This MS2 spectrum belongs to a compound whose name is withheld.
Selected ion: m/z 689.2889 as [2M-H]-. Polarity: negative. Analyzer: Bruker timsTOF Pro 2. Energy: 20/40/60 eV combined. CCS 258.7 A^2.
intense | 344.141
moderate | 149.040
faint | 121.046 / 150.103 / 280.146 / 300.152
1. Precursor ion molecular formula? C36H39F2N6O6-
2. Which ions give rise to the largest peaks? 344.141 C18H19FN3O3-, 300.152 C17H19FN3O-, 149.040 C9H6FO-
3. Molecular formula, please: C18H20FN3O3
4. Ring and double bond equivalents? 10
5. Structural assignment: O=C(O)c1cnn(C2CCN(C(=O)CCc3ccccc3F)CC2)c1
